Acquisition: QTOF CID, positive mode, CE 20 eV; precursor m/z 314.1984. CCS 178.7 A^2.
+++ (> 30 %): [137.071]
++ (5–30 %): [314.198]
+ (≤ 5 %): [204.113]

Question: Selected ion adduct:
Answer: [M+H]+
Question: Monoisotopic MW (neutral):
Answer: 313.1903
Question: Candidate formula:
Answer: C17H23N5O
Question: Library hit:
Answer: 1-[(pyridin-2-yl)methyl]-4-(1,3,5-trimethyl-1H-pyrazole-4-carbonyl)piperazine
Question: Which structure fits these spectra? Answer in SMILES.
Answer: n1(C)nc(C)c(C(=O)N2CCN(Cc3ccccn3)CC2)c1C
